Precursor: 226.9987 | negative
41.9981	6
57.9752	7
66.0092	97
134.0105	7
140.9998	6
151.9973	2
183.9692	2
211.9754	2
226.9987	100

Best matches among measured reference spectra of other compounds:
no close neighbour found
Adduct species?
[M-H]-
What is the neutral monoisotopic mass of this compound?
228.0066
Neutral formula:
C5H4N6O3S
Formula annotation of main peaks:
134.0105 C4N5O-, 41.9981 CNO-
Peaks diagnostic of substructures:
41.9981 = cyanate
What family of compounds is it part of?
Organosulfur compounds > Thioethers > Aryl thioethers
Give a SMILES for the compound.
CSc1nc2nnc([N+](=O)[O-])c(=O)n2[nH]1
Chemical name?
Riamilovir
Which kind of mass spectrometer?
Orbitrap ID-X
Energy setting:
NCE 20/30/60 merged
